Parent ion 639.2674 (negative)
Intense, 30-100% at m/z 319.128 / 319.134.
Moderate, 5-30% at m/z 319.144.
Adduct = [2M-H]-
Formula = C16H20N2O5
Instrument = Bruker timsTOF Pro 2
Collision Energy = 20 eV
Ccs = 241.2
